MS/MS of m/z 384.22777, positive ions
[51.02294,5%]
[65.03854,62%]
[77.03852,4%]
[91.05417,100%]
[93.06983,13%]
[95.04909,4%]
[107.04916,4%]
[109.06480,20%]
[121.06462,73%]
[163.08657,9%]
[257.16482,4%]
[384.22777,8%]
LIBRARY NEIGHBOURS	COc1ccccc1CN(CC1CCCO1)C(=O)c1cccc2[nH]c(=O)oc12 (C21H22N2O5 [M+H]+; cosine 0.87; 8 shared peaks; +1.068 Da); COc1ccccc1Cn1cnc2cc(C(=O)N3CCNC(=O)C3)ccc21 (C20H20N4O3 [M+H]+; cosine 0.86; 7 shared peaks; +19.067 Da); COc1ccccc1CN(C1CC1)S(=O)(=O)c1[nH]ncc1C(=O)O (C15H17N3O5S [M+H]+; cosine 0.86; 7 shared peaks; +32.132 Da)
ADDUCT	[M+H]+
FORMULA	C22H29N3O3
FRAGMENTS	163.08657 C9H11N2O+, 121.06462 C8H9O+, 109.06480 C7H9O+, 107.04916 C7H7O+, 93.06983 C7H9+, 91.05417 C7H7+, 65.03854 C5H5+, 51.02294 C4H3+
DIAGNOSTIC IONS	91.05417 = benzyl/tropylium, 77.03852 = phenyl
RDBE	10
SMILES	COc1ccccc1CN(CC1CCCO1)C(=O)c1c2c(nn1C)CCCC2
INSTRUMENT	Orbitrap ID-X, MSn scans merged into one pseudo-MS2
COLLISION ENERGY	NCE 20/30/40/60 merged
